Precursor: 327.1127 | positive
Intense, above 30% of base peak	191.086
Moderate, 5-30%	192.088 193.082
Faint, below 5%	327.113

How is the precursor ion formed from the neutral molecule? [M+H]+. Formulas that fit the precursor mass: C13H24ClFN2S2 (+0.2 ppm), C13H18N4O4S (+1.7 ppm), C12H23ClN2O4S (-3.9 ppm), C19H19O3P (-5.4 ppm); 63 CHNOPSFCl formulas within 10 ppm. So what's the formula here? C13H18N4O4S. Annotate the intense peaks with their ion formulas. 191.086 C7H15N2O2S+. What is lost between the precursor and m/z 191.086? C6H4N2O2. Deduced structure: CS(=O)(=O)NC1CCCN(Cc2nc(-c3ccco3)no2)C1. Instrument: Bruker timsTOF Pro 2. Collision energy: 20 eV. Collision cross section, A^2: 174.3.
